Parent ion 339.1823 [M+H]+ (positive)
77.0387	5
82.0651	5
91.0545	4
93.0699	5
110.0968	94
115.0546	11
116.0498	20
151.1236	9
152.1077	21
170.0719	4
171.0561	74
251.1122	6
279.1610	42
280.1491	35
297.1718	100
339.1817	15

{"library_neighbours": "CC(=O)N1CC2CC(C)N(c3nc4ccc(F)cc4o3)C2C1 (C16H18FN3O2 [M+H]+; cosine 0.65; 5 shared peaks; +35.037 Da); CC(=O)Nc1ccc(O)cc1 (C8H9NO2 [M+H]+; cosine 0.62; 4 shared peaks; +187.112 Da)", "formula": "C19H22N4O2", "fragments": "297.1718 C17H21N4O+; 171.0561 C10H7N2O+; 110.0968 C7H12N+", "neutral_losses": "C2H2O (ketene) to 297.1718", "smiles": "CC(=O)N1CCCC1C1(NC(=O)c2cc(-c3ccccc3)[nH]n2)CC1", "instrument": "Bruker timsTOF Pro 2", "collision_energy": "20/40/60 eV combined", "ccs": "185.7"}
